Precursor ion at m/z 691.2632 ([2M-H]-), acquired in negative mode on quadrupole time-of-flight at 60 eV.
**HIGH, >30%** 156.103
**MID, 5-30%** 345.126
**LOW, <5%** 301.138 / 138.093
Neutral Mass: 346.1351
Formula: C18H22N2O3S
Groups: carboxylic acid; amide; benzene ring; piperidine; thiazole
Smiles: O=C(O)CCC1CCCCN1C(=O)CCc1nc2ccccc2s1
Name: 3-{1-[3-(1,3-benzothiazol-2-yl)propanoyl]piperidin-2-yl}propanoic acid
